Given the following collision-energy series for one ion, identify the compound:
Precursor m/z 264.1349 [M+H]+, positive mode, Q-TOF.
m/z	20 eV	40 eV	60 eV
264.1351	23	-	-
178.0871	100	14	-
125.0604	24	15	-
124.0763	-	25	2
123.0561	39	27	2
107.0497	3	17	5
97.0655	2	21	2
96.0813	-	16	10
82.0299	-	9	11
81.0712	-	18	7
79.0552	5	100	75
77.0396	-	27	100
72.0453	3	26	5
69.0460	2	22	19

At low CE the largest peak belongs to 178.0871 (C10H12NO2+); by high CE, 77.0396 (C6H5+) is largest.
1. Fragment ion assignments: 178.0871 C10H12NO2+, 125.0604 C7H9O2+, 124.0763 C7H10NO+, 123.0561 C6H7N2O+, 107.0497 C7H7O+, 97.0655 C6H9O+, 96.0813 C6H10N+, 82.0299 C4H4NO+
2. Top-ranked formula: C13H17N3O3
3. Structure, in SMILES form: O=C(CCn1cccn1)NC1CC2CC2(C(=O)O)C1
